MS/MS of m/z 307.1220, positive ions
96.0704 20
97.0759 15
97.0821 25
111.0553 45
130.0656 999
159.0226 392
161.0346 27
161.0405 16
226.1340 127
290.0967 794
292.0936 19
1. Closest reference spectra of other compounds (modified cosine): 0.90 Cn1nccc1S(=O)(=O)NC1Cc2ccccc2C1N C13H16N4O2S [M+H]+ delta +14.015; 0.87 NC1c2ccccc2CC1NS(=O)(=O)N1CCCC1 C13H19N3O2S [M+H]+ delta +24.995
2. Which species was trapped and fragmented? [M+H]+
3. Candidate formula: C14H18N4O2S
4. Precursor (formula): C14H19N4O2S+
5. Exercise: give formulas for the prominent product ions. 290.0967 C14H16N3O2S+; 159.0226 C5H7N2O2S+; 130.0656 C9H8N+
6. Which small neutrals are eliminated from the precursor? H3N (ammonia) to 290.0967
7. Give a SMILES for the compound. Cc1cnn(C)c1S(=O)(=O)NC1Cc2ccccc2C1N
8. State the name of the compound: N-[(1R,2R)-1-amino-2,3-dihydro-1H-inden-2-yl]-1,4-dimethyl-1H-pyrazole-5-sulfonamide
9. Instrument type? Bruker timsTOF Pro 2
10. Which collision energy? 20 eV
11. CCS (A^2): 215.6
